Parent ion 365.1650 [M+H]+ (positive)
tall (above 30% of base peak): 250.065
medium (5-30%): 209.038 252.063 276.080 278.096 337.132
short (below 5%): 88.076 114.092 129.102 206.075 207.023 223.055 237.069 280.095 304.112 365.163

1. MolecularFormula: C17H24N4O3S
2. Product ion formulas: 337.132 C15H21N4O3S+, 278.096 C13H16N3O2S+, 250.065 C11H12N3O2S+
3. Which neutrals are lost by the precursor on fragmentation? C2H4 (ethylene) to 337.132
4. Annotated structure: CCOC(=O)c1sc2nc(C)nc(N3CCN(CCO)CC3)c2c1C
5. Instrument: Bruker timsTOF Pro 2
6. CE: 40 eV
7. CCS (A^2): 190.5
